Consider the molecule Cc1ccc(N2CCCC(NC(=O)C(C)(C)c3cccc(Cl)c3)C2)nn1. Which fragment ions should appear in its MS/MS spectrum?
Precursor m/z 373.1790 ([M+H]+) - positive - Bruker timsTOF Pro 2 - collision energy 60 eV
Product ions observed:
s (30-100%): 122.0721 [C6H8N3+], 125.0160 [C7H6Cl+], 148.0877 [C8H10N3+], 153.0473 [C9H10Cl+], 176.1193
m (5-30%): 95.0611 [C5H7N2+], 110.0719 [C5H8N3+], 134.0724
w (0-5%): 82.0655 [C5H8N+], 89.0394, 93.0453 [C5H5N2+], 107.0611 [C6H7N2+], 113.0160 [C6H6Cl+], 121.0766 [C7H9N2+], 147.0814 [C10H11O+], 193.1460
Ion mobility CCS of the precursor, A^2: 181.5
